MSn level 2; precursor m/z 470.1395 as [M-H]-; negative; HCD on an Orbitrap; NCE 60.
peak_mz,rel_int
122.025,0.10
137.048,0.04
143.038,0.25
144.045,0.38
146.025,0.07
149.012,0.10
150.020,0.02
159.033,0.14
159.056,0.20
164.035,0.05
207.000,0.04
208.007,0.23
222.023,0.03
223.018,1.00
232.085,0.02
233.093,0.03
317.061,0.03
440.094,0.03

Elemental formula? C23H25N3O6S. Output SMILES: COc1ccc(NC(=O)C2CCN(S(=O)(=O)c3ccc4[nH]c(=O)ccc4c3)CC2)c(OC)c1. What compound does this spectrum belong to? N-(2,4-dimethoxyphenyl)-1-[(2-oxo-1,2-dihydroquinolin-6-yl)sulfonyl]piperidine-4-carboxamide.
